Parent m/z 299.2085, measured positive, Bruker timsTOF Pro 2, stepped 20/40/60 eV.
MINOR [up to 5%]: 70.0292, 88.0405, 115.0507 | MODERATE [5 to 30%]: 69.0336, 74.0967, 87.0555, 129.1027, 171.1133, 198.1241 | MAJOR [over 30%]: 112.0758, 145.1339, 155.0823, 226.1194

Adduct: [M+H]+. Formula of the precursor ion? C14H27N4O3+. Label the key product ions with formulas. 226.1194 C10H16N3O3+; 198.1241 C9H16N3O2+; 155.0823 C7H11N2O2+; 145.1339 C7H17N2O+; 112.0758 C6H10NO+. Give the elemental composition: C14H26N4O3. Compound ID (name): N-(butan-2-yl)-2-({[2-(cyclopropylformamido)ethyl]carbamoyl}amino)propanamide. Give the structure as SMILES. O=C(NC(C)CC)C(C)NC(=O)NCCNC(=O)C1CC1.
